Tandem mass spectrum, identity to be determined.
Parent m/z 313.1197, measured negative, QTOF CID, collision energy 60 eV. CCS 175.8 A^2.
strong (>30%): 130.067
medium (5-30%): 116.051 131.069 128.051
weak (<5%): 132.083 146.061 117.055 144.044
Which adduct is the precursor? [M-H]-. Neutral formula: C17H18N2O4. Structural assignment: Cc1noc(C)c1CC(=O)N1CC(CC(=O)O)c2ccccc21.
